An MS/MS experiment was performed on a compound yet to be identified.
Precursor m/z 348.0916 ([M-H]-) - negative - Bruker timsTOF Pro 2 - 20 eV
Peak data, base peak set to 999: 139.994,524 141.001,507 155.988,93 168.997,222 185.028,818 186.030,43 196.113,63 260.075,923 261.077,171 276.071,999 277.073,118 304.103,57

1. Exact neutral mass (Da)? 349.0984
2. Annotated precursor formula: C17H18NO5S-
3. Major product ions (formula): 304.103 C16H18NO3S-, 276.071 C14H14NO3S-, 260.075 C14H14NO2S-, 185.028 C8H9O3S-, 168.997 C7H5O3S-, 155.988 C6H4O3S-, 141.001 C6H5O2S-, 139.994 C6H4O2S-
4. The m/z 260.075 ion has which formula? C14H14NO2S-
5. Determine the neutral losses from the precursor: CO2 (carbon dioxide) to 304.103
6. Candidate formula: C17H19NO5S
7. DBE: 9
8. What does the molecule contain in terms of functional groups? carboxylic acid, aniline nitrogen, sulfonamide, benzene ring
9. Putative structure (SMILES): O(CC)c1ccc(S(=O)(=O)N(C)c2ccc(C)cc2)cc1C(=O)O
